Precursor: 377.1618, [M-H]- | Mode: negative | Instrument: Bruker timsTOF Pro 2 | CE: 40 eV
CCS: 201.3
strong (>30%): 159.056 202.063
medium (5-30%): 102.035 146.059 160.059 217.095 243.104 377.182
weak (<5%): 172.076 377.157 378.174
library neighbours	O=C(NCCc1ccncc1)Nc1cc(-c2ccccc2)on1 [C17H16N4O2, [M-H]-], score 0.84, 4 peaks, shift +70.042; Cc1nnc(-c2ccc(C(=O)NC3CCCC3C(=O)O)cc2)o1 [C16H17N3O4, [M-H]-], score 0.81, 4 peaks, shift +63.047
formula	C21H22N4O3
precursor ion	C21H21N4O3-
groups	amide, methoxy, aniline nitrogen, benzene ring, pyrrolidine
smiles	c1(C(=O)NC2CCN(c3ccccc3OC)C2)cccc(-c2nnc(C)o2)c1
